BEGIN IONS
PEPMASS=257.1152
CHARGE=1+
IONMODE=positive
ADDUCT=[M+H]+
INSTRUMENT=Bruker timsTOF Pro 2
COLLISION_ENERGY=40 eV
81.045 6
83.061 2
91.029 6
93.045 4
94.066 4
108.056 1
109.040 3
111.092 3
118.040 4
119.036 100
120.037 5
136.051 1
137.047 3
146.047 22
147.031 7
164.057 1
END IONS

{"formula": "C12H12N6O", "fragments": "147.031 C6H3N4O+, 146.047 C6H4N5+, 119.036 C5H3N4+, 91.029 C5H3N2+, 81.045 C4H5N2+", "rdbe": "10", "smiles": "N#CC1CCC(NC(=O)c2ccc3[nH]nnc3n2)C1"}
